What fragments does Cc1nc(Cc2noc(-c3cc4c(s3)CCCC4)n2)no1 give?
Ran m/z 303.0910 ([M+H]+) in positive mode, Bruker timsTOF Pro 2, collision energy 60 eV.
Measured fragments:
strong (>30%): 165.037
medium (5-30%): 77.039 91.054 93.070 97.011 [C5H5S+] 103.055 137.006 137.042 [C8H9S+]
